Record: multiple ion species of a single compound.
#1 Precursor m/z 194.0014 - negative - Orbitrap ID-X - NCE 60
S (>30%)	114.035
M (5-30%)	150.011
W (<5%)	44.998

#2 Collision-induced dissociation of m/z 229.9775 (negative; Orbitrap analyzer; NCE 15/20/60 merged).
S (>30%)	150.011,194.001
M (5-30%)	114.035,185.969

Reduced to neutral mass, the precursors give 195.0087 from 194.0014 as [M-H]-; 195.0081 from 229.9775 as [M+Cl]-.
Formula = C9H6ClNO2
Fragments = from the [M-H]- precursor, 150.011 C8H5ClN-, 114.035 C8H4N-
Class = Indoles and derivatives
Smiles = c12cc(Cl)ccc1[nH]c(C(=O)O)c2
Name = 5-Chloroindole-2-carboxylic acid
